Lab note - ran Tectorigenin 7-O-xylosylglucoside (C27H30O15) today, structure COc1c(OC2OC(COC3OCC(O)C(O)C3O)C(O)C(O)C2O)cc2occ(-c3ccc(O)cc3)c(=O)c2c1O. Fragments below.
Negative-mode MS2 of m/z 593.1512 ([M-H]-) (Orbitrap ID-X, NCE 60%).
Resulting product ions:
- 240.042, 45
- 283.025, 40
- 284.033, 999
- 299.056, 72
